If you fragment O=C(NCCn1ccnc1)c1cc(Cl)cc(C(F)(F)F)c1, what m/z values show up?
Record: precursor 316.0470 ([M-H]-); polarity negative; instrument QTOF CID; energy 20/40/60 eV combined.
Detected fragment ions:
n|m/z|Abund|assignment
1|316.0470|100|C13H10ClF3N3O-
2|178.9884|20|C7H3ClF3-
3|67.0305|15|C3H3N2-
4|136.0518|6|C6H6N3O-
5|122.0585|2|
Ion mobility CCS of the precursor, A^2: 177.2
